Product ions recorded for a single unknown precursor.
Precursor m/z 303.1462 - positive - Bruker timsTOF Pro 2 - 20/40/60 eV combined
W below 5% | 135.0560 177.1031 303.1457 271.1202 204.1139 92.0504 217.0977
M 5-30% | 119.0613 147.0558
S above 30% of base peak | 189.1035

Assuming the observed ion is [M+H]+, M is 303.1462 - 1.0073 = 302.1389 Da.
32 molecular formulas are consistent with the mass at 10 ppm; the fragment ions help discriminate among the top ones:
C15H18N4O3 +3.4 ppm, 100%
C10H19ClN8O +6.3 ppm, 90%
C9H19N8O2P +6.8 ppm, 100%
C10H16F2N8O -8.6 ppm, 99%
C20H18N2O -9.9 ppm, 96%
Rather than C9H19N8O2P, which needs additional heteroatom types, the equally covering C15H18N4O3 is selected (+3.4 ppm, RDBE 9).
Annotated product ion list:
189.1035 C11H13N2O+, loss of C4H6N2O2
177.1031 C10H13N2O+, loss of C5H6N2O2
147.0558 C8H7N2O+, loss of C7H12N2O2
135.0560 C7H7N2O+, loss of C8H12N2O2
119.0613 C7H7N2+, loss of C8H12N2O3
Explained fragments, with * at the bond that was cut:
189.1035 *Cn1c(=O)n(CCC)c2ccccc21
177.1031 *n1c(=O)n(CCC)c2ccccc21
135.0560 *n1c(=O)n(*)c2ccccc21
Output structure C(c1nc(COC)no1)n1c(=O)n(CCC)c2ccccc21, formula C15H18N4O3.
